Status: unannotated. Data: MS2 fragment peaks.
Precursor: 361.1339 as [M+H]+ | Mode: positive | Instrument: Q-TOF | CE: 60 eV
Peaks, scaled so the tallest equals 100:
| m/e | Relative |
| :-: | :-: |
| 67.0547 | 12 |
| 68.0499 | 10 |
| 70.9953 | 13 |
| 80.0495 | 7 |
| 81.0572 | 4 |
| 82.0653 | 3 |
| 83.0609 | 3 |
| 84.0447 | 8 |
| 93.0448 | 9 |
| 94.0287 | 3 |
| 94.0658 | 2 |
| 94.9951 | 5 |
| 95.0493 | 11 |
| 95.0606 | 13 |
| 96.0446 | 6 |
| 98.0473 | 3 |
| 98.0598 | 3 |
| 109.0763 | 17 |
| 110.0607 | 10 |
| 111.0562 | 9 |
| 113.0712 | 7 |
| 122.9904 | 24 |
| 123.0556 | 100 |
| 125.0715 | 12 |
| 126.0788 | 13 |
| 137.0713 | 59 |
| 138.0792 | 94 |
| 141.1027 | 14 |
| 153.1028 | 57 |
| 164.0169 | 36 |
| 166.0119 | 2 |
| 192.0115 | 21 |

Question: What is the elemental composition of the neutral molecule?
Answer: C17H20N4O3S
Question: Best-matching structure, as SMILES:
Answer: CCc1nn(C)c(OC)c1CNC(=O)c1nc(-c2ccco2)sc1C
